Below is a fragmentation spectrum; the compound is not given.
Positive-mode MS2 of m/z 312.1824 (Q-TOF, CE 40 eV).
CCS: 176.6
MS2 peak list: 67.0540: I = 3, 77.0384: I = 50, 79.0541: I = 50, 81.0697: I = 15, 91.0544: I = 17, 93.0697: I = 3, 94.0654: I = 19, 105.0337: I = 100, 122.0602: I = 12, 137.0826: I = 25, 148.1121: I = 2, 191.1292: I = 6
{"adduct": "[M+H]+", "formula": "C17H21N5O", "smiles": "O=C(NC1(c2nnn(CC3CC3)n2)CCCC1)c1ccccc1", "name": "N-{1-[2-(cyclopropylmethyl)-2H-1,2,3,4-tetrazol-5-yl]cyclopentyl}benzamide"}
